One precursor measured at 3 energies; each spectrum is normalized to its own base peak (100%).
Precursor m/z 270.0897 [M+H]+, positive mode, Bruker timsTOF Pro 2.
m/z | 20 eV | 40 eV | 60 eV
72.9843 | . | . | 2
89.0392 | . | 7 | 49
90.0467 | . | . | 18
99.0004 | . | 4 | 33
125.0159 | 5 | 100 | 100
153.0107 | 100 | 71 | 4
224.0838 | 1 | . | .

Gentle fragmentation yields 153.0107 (C8H6ClO+) as the main ion, while stronger fragmentation makes 125.0159 (C7H6Cl+) the main ion.
FORMULA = C13H16ClNO3
SMILES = Cc1c(Cl)cccc1C(=O)NC(C(=O)O)C(C)C
